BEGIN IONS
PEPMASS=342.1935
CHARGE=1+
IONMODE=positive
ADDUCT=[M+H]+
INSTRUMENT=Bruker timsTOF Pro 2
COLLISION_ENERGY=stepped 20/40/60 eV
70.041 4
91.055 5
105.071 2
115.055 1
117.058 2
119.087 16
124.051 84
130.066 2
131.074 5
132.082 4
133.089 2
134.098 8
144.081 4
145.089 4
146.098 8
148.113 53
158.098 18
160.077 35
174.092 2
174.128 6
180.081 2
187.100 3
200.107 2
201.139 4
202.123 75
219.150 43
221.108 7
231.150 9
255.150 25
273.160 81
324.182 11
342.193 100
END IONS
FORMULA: C18H23N5O2
GROUPS: amide, lactam, benzene ring
SMILES: Cc1cc(C)c(N2CCC(NC(=O)CCn3cncn3)C2=O)c(C)c1
